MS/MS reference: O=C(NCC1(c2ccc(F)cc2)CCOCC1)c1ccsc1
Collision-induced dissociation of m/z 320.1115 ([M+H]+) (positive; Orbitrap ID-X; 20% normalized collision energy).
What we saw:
109.0443: 23 C7H6F+ | 110.9893: 999 C5H3OS+ | 128.0159: 266 C5H6NOS+ | 140.0160: 28 C6H6NOS+ | 147.0598: 59 C10H8F+ | 175.0914: 71 C12H12F+ | 320.1114: 523 C17H19FNO2S+
